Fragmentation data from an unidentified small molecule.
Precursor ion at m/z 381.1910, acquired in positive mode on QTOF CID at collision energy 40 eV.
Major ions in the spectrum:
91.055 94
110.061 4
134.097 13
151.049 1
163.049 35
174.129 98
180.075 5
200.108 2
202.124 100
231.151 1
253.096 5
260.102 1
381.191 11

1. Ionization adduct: [M+H]+
2. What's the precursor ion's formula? C19H24F3N4O+
3. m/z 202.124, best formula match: C13H16NO+
4. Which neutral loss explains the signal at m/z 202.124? C6H8F3N3
5. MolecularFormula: C19H23F3N4O
6. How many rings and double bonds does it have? 9
7. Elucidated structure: O=C(NCc1nccn1CC(F)(F)F)C1CCCN(Cc2ccccc2)C1
